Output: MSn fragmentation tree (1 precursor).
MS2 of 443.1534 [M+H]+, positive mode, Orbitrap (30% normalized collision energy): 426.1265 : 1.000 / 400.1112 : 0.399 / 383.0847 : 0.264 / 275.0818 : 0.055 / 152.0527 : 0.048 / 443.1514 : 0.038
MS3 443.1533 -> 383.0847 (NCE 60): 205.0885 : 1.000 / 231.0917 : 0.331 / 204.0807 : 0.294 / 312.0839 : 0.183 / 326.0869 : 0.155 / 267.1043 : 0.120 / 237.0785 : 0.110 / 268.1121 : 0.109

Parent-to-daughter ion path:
C25H23N4O2S+ -(C2H8N2)-> C23H15N2O2S+
Empirical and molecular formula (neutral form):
C25H22N4O2S
SMILES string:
C(=O)(Nc1sc2c(c1C(N)=O)CCN(C)C2)c1cc(-c2ccccc2)nc2ccccc12
